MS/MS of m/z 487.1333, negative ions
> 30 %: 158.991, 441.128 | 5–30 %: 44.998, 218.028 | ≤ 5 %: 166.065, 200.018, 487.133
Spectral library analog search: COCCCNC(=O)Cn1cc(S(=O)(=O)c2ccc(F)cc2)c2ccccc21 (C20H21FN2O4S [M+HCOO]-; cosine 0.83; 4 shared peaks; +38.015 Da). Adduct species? [M+HCOO]-. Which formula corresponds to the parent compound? C23H23FN2O4S. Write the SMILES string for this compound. O=S(=O)(c1ccc(F)cc1)N(CCO)CC(O)Cn1c2ccccc2c2ccccc21. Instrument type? Orbitrap ID-X. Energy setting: NCE 15%.
